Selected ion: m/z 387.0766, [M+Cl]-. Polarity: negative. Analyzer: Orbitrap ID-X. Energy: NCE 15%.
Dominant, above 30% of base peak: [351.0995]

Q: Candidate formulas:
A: C22H15F3O (-0.9 ppm), C14H19F3N2O3S (+1.0 ppm), C9H20ClF3N6OS (+3.4 ppm), C19H25ClS2 (-4.0 ppm); 52 CHNOPSFCl formulas within 5 ppm
Q: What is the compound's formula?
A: C14H19F3N2O3S
Q: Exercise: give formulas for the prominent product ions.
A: 351.0995 C14H18F3N2O3S-
Q: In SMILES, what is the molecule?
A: CCCCN(C)S(=O)(=O)c1ccc(NC(=O)CC(F)(F)F)cc1
